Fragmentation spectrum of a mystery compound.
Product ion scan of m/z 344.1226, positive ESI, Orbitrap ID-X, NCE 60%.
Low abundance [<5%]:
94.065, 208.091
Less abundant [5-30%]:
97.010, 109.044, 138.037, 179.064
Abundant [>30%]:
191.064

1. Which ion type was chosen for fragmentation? [M+H]+
2. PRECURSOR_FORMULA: C18H19FN3OS+
3. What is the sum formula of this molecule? C18H18FN3OS
4. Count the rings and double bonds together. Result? 11
5. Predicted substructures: amide; benzene ring; thiophene; imidazole; aryl fluoride
6. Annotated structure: Cn1cc(-c2cccs2)nc1CCNC(=O)Cc1ccc(F)cc1
